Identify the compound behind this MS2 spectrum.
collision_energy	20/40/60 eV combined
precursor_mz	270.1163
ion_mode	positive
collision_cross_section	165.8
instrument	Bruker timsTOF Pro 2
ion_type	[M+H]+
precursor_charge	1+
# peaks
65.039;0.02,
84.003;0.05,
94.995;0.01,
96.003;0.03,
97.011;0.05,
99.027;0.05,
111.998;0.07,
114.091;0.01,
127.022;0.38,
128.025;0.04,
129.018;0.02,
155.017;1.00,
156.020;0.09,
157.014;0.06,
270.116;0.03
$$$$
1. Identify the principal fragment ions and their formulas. 155.017 C7H7O2S+, 127.022 C6H7OS+, 111.998 C5H4OS+, 99.027 C5H7S+, 97.011 C5H5S+, 84.003 C4H4S+
2. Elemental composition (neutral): C13H19NO3S
3. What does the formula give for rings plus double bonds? 5
4. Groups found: ester; alcohol; methoxy; secondary amine; thiophene
5. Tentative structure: c1(CNC2CCCCC2O)ccc(C(=O)OC)s1
